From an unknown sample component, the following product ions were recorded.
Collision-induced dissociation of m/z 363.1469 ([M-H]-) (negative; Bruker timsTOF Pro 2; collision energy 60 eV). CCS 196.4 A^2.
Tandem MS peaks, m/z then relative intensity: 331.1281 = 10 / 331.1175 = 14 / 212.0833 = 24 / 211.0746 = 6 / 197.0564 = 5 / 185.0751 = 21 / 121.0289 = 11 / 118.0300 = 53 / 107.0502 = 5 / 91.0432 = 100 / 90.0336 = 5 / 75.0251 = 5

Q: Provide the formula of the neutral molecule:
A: C20H20N4O3
Q: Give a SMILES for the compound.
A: COC(=O)Nc1cccc(C(=O)Nc2cc(C)nn2-c2ccc(C)cc2)c1
